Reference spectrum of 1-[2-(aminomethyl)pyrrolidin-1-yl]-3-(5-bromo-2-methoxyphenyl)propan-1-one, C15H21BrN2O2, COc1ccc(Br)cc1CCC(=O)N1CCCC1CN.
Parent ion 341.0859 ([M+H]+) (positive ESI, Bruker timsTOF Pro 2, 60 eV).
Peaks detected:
212.990 <3> <C9H10BrO+>; 198.976 <18> <C8H8BrO+>; 197.969 <9> <C8H7BrO+>; 196.972 <2>; 170.981 <5> <C7H8Br+>; 168.965 <100> <C7H6Br+>; 134.074 <5> <C9H10O+>; 120.058 <2> <C8H8O+>; 119.050 <4> <C8H7O+>; 104.064 <6> <C8H8+>; 92.063 <2> <C7H8+>; 91.055 <10> <C7H7+>; 90.047 <16> <C7H6+>; 89.039 <10> <C7H5+>; 84.082 <32> <C5H10N+>
